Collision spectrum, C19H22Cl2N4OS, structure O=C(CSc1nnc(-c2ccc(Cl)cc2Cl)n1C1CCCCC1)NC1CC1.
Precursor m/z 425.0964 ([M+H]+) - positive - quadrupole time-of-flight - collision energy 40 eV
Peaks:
71.9905 6
198.9835 29
228.9396 8
257.9661 50
285.9612 100
325.0076 7
Collision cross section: 201.9
